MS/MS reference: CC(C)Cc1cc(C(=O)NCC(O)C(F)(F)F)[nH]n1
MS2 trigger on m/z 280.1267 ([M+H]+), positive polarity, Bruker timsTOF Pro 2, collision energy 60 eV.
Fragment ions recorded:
# peak_mz | Height
151.0870 | 71
121.0401 | 7
108.0320 | 100
82.0652 | 3
80.0370 | 66
79.0291 | 12
77.0386 | 6
67.0293 | 3
